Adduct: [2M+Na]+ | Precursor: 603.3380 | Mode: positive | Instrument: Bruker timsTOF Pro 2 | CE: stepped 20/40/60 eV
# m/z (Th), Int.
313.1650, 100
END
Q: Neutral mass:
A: 290.1743
Q: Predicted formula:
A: C15H22N4O2
